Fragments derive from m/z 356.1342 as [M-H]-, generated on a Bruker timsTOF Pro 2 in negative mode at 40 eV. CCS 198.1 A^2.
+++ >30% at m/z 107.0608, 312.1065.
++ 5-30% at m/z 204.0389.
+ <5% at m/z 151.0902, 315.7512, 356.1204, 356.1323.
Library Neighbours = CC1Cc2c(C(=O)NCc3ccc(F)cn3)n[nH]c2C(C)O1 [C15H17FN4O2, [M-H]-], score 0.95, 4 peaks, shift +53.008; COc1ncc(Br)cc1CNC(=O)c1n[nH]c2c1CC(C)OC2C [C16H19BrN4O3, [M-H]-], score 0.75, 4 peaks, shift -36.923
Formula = C15H18F3N5O2
Fragments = 312.1065 C13H13F3N5O-, 204.0389 C7H5F3N3O-, 107.0608 C6H7N2-
Smiles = CC1Cc2c(C(=O)NCc3cc(C(F)(F)F)n(C)n3)n[nH]c2C(C)O1
